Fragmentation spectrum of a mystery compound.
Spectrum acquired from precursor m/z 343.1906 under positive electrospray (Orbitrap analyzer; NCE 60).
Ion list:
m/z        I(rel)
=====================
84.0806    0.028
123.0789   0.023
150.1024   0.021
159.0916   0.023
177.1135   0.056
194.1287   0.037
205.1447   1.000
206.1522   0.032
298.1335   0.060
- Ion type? [M+H]+
- What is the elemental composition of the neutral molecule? C14H26N6O2S
- Resolved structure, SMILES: Cc1cc(N2CCCCC2)nc(NCCNS(=O)(=O)N(C)C)n1
